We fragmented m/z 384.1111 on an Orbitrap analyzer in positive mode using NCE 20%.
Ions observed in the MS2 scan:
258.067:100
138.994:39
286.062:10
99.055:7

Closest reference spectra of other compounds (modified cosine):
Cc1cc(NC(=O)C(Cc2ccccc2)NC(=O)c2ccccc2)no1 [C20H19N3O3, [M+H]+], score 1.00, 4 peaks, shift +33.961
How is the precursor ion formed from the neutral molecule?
[M+H]+
Molecular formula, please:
C20H18ClN3O3
Molecular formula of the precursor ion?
C20H19ClN3O3+
Main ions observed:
286.062 C16H13ClNO2+, 258.067 C15H13ClNO+, 138.994 C7H4ClO+, 99.055 C4H7N2O+
Give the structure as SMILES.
Cc1cc(NC(=O)C(Cc2ccccc2)NC(=O)c2ccccc2Cl)no1
